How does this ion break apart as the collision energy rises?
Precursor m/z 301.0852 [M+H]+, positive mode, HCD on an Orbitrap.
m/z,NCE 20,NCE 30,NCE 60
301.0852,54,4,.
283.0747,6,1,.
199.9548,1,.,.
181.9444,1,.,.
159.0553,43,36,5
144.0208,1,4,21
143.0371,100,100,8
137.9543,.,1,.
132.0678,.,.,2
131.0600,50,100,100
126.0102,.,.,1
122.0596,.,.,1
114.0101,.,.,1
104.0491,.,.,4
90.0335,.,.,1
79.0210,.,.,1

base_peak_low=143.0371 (C6H8ClN2+); base_peak_high=131.0600 (C8H7N2+)
Fragments	159.0553 C9H7N2O+, 143.0371 C6H8ClN2+, 131.0600 C8H7N2+
Formula	C15H13ClN4O
Smiles	O=C(Cc1c[nH]c2ncccc12)NCc1cc(Cl)ccn1
